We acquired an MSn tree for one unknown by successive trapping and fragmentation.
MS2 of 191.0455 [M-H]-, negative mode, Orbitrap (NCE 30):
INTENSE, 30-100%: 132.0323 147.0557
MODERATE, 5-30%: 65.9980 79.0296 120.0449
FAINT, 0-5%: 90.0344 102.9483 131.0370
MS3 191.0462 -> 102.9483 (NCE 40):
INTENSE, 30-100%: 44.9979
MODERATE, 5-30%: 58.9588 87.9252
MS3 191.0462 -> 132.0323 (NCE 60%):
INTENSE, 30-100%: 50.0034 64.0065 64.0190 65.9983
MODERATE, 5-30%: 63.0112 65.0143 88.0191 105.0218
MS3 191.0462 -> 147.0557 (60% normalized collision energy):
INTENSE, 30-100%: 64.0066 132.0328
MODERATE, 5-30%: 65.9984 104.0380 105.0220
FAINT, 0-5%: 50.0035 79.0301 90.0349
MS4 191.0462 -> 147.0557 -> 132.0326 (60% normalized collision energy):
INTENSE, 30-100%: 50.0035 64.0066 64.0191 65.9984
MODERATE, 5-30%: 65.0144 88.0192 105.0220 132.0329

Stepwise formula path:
C9H7N2O3- -(C2H3O2)-> C7H4N2O-
C9H7N2O3- -(CO2)-> C8H7N2O- -(CH3)-> C7H4N2O-
Which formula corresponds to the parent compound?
C9H8N2O3
Structure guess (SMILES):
Cn1ncc2c(O)cc(C(=O)O)cc21
